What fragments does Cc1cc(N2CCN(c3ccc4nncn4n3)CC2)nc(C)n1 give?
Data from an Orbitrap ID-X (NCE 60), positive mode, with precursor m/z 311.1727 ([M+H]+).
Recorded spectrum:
msms = [(42.0340, 8, "C2H4N+"), (66.0339, 6, "C4H4N+"), (68.0495, 16, "C4H6N+"), (80.0495, 7), (107.0604, 33, "C6H7N2+"), (108.0682, 6, "C6H8N2+"), (109.0760, 26, "C6H9N2+"), (121.0508, 19, "C5H5N4+"), (122.0838, 10), (123.0916, 35), (124.0869, 7, "C6H10N3+"), (133.0759, 7, "C8H9N2+"), (136.0869, 19, "C7H10N3+"), (137.0947, 17, "C7H11N3+"), (148.0867, 9, "C8H10N3+"), (150.1024, 97, "C8H12N3+"), (162.0773, 31, "C7H8N5+"), (176.1181, 100, "C10H14N3+"), (188.0929, 19, "C9H10N5+"), (311.1719, 6, "C15H19N8+")]
